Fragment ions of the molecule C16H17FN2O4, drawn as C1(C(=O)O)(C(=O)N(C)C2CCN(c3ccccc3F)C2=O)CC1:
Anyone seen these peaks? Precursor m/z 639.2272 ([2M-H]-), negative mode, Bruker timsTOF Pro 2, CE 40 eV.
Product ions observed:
DOMINANT (>30%): 275.1197. INTERMEDIATE (5-30%): 98.0598; 198.0930; 255.1130. MINOR (<5%): 126.0576; 128.0514; 152.0725.
CCS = 238.0
